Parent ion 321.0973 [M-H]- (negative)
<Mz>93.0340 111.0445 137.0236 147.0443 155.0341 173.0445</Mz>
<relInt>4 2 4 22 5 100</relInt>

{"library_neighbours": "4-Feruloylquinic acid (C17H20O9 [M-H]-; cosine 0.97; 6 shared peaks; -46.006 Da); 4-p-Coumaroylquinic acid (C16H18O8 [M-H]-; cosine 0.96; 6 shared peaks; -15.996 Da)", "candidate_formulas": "C7H15ClF4N8 (+0.4 ppm), C16H18O7 (-2.1 ppm), C13H18N6S2 (+3.5 ppm), C7H20F2N6O2S2 (-3.6 ppm); 33 CHNOPSFCl formulas within 5 ppm", "formula": "C16H18O7", "precursor_ion": "C16H17O7-", "fragments": "173.0445 C7H9O5-, 155.0341 C7H7O4-, 147.0443 C9H7O2-", "class": "Organic oxygen compounds > Organooxygen compounds", "name": "4-O-Cinnamoylquinic acid", "smiles": "O=C(C=Cc1ccccc1)OC1C(O)CC(O)(C(=O)O)CC1O", "main_family": "Santalaceae", "instrument": "Orbitrap ID-X", "collision_energy": "NCE 30"}
